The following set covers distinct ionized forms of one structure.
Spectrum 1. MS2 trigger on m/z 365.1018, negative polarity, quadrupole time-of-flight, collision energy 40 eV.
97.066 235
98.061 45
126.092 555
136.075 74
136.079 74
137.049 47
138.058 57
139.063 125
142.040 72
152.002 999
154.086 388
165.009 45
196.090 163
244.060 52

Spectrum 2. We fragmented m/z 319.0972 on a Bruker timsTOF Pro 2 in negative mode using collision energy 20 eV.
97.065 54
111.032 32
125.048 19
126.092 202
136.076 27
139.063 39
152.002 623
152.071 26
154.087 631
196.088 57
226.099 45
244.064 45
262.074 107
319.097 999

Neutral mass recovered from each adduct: 320.1036 from 365.1018 as [M+HCOO]-; 320.1045 from 319.0972 as [M-H]-.
Neutral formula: C15H17ClN4O2. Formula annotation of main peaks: from the [M+HCOO]- precursor, 154.086 C8H12NO2-; 152.002 C6H3ClN3-; 138.058 C7H8NO2-; 126.092 C7H12NO-; 97.066 C6H9O-. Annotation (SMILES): CNC(=O)C12CCOCC1CN(c1nccc(C#N)c1Cl)C2. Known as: (3aR,7aR)-2-(3-chloro-4-cyanopyridin-2-yl)-N-methyl-octahydropyrano[3,4-c]pyrrole-7a-carboxamide.
